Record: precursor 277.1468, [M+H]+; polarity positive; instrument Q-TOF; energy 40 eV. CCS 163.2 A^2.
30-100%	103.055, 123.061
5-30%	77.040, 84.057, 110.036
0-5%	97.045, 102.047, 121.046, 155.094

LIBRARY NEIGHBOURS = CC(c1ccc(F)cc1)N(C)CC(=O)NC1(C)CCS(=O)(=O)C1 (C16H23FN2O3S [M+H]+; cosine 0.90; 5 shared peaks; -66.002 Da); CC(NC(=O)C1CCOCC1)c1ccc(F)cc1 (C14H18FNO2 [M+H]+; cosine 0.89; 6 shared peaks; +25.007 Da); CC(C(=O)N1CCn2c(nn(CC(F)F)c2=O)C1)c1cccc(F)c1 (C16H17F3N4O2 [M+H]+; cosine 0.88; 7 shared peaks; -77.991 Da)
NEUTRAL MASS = 276.1386
FORMULA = C14H17FN4O
FRAGMENTS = 123.061 C8H8F+, 110.036 C4H4N3O+, 84.057 C3H6N3+
SMILES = c1cc(C(C)N(CC)C(=O)Nc2cn[nH]c2)ccc1F
